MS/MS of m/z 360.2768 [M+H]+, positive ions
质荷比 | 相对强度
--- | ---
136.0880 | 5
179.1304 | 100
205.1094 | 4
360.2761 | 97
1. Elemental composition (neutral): C20H33N5O
2. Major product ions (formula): 205.1094 C10H13N4O+, 179.1304 C9H15N4+, 136.0880 C7H10N3+
3. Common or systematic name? N-(4-butylcyclohexyl)-4-(pyridazin-3-yl)-1,4-diazepane-1-carboxamide
4. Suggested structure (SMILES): CCCCC1CCC(NC(=O)N2CCCN(c3cccnn3)CC2)CC1
5. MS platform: Bruker timsTOF Pro 2
6. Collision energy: 20 eV
7. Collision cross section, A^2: 193.9
